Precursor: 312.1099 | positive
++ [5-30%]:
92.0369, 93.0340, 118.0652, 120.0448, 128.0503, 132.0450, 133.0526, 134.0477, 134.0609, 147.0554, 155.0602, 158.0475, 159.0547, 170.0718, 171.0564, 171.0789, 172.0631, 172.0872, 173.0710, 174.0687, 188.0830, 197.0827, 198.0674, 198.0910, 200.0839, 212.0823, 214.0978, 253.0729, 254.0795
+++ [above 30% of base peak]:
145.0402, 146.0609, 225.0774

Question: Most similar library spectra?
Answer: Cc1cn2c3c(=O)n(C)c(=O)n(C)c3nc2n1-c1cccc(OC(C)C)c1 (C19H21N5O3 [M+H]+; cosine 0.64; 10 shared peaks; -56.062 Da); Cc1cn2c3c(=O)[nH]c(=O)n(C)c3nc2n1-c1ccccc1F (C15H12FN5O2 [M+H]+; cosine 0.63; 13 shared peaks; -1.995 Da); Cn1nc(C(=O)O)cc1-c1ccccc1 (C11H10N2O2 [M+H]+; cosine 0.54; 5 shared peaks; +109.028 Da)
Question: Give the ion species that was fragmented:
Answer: [M+H]+
Question: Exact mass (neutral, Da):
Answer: 311.1018
Question: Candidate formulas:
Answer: C15H13N5O3 (+2.5 ppm), C12H20ClF2N3S (-2.7 ppm), C7H14F5N5O3 (+3.0 ppm), C12H17ClF3N3O (+4.5 ppm), C10H19FN3O5P (-6.5 ppm); 40 CHNOPSFCl formulas within 10 ppm
Question: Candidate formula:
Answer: C15H13N5O3
Question: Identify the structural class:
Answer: Azoles
Question: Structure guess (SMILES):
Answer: Cc1cn2c3c(=O)[nH]c(=O)n(C)c3nc2n1-c1cccc(O)c1
Question: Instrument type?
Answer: Bruker timsTOF Pro 2
Question: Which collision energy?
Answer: 60 eV
Question: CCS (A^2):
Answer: 171.0
